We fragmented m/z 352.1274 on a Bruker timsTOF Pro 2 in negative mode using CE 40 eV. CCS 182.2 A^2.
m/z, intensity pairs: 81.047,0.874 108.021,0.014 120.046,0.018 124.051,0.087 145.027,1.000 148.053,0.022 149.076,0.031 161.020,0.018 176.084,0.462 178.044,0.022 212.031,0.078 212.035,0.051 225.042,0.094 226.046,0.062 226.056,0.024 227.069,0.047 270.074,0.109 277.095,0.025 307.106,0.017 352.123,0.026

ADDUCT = [M-H]-
FRAGMENTS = 225.042 C11H6F3NO-, 145.027 C7H4F3-, 124.051 C5H6N3O-
FORMULA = C17H18F3N3O2
GROUPS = amide; benzene ring; pyrazole; trifluoromethyl
SMILES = C(F)(F)(F)c1cccc(C2(NC(=O)c3cnn(C)c3)CCOCC2)c1
NAME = 1-methyl-N-{4-[3-(trifluoromethyl)phenyl]oxan-4-yl}-1H-pyrazole-4-carboxamide
